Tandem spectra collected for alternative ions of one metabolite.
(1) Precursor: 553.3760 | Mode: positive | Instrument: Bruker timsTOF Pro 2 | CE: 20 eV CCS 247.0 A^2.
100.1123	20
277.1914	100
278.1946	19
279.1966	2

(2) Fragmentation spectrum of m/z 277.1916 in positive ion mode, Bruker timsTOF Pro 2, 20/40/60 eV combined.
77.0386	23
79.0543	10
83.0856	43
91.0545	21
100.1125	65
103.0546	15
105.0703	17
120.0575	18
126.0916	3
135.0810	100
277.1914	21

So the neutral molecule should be 276.1844 from 553.3760 as [2M+H]+; 276.1843 from 277.1916 as [M+H]+.
formula: C16H24N2O2
fragments: from the [2M+H]+ precursor, 277.1914 C16H25N2O2+; 100.1123 C6H14N+
smiles: COc1cc(CNC(=O)NCC2CC2(C)C)ccc1C
